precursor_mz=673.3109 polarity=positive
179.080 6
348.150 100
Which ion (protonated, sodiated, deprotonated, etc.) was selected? [2M+Na]+. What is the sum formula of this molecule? C16H21F2N3O2. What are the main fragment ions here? 179.080 C7H12N2NaO2+. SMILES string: CCCNC(=O)CCNC(=O)N1CCc2c(F)ccc(F)c2C1. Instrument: Bruker timsTOF Pro 2. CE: stepped 20/40/60 eV. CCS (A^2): 247.8.
